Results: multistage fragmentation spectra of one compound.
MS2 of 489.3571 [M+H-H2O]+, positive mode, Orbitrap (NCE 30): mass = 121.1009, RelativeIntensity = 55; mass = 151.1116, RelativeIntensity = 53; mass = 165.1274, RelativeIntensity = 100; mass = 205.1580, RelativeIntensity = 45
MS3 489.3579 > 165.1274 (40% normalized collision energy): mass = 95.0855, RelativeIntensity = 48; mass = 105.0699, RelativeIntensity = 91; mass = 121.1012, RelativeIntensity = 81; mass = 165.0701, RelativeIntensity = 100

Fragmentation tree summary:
C30H49O5+ -(C19H32O4)-> C11H17O+
1. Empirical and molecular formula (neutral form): C30H50O6
2. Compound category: Prenol lipids / Triterpenoids
3. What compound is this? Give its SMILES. CC1CC(C(O)C(C)(C)O)OC2CC3(C)C4(C)CCC5C(C)(C)C(=O)CCC5(C)C4CCC3(O)C12O
